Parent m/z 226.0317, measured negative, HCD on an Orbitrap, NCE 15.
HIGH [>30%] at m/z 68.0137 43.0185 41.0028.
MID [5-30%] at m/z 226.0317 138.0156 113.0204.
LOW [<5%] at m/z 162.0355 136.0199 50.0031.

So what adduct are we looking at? [M-H]-. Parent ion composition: C10H6F2NO3-. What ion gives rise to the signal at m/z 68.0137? C3H2NO-. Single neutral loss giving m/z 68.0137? C7H4F2O2. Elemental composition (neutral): C10H7F2NO3. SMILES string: O=C(O)C1CC(c2cc(F)ccc2F)=NO1.
